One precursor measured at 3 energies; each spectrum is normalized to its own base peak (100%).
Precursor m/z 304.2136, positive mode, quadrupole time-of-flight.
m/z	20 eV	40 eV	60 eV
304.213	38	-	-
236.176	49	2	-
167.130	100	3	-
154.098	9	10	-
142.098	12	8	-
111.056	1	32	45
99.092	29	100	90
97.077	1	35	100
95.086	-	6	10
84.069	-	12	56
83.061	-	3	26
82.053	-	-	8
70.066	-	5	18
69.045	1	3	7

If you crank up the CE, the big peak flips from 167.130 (C8H15N4+) to 97.077 (C5H9N2+).
adduct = [M+H]+
fragments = 236.176 C13H22N3O+; 167.130 C8H15N4+; 154.098 C7H12N3O+; 142.098 C6H12N3O+; 111.056 C5H7N2O+; 99.092 C5H11N2+; 97.077 C5H9N2+; 95.086 C7H11+
formula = C16H25N5O
smiles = CN1CCN(C(=O)NCCC2=CCCC2)CC1c1ncc[nH]1
name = N-[2-(cyclopent-1-en-1-yl)ethyl]-3-(1H-imidazol-2-yl)-4-methylpiperazine-1-carboxamide
